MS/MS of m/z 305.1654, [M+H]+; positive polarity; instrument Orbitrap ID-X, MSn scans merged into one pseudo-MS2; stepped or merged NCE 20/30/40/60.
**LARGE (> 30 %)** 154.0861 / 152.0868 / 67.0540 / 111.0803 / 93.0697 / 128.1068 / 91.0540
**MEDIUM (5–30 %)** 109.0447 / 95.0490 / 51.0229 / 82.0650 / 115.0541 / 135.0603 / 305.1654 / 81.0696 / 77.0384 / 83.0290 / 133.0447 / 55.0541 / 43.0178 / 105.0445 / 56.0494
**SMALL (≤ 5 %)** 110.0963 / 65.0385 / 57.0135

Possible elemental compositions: C12H22ClFN6 (+0.9 ppm), C20H20N2O (+1.8 ppm), C17H21FN2O2 (-1.9 ppm), C12H21F5N2O (+2.4 ppm), C12H24F4N2S (-5.0 ppm); 14 CHNOPSFCl formulas within 5 ppm
Suggest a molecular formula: C17H21FN2O2
Functional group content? alcohol, urea, benzene ring, pyrrolidine, aryl fluoride
Output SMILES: O=C(NC1CC1c1cccc(F)c1)N1C2CCC1C(CO)C2
Name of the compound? N-[2-(3-fluorophenyl)cyclopropyl]-2-(hydroxymethyl)-7-azabicyclo[2.2.1]heptane-7-carboxamide
